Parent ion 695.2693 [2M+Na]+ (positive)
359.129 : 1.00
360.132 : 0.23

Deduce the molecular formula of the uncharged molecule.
C16H18F2N4O2
Instrument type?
Bruker timsTOF Pro 2
Collision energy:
20 eV
Collision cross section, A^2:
245.7
